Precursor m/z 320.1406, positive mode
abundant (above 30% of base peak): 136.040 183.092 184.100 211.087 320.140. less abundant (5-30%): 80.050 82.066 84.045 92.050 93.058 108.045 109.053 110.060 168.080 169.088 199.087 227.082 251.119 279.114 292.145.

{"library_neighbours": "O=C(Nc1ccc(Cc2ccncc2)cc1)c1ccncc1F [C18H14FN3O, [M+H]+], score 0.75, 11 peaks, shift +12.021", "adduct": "[M+H]+", "formula": "C19H17N3O2", "fragments": "184.100 C12H12N2+; 183.092 C12H11N2+; 136.040 C7H6NO2+", "groups": "amide; benzene ring; pyridine", "name": "1-methyl-2-oxo-N-{4-[(pyridin-4-yl)methyl]phenyl}-1,2-dihydropyridine-4-carboxamide", "smiles": "Cn1ccc(C(=O)Nc2ccc(Cc3ccncc3)cc2)cc1=O", "instrument": "Bruker timsTOF Pro 2", "collision_energy": "40 eV", "ccs": "176.2"}
